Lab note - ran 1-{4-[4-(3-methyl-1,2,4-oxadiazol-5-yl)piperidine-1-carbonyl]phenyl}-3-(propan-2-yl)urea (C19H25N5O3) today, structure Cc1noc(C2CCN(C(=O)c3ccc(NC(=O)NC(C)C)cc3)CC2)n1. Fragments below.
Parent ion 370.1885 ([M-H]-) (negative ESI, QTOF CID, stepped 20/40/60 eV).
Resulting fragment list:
S above 30% of base peak: 270.1124,285.1364 [C15H17N4O2-]. M 5-30%: 150.0672 [C7H8N3O-],166.0990 [C8H12N3O-],370.1888 [C19H24N5O3-]. W below 5%: 201.1026 [C12H13N2O-].
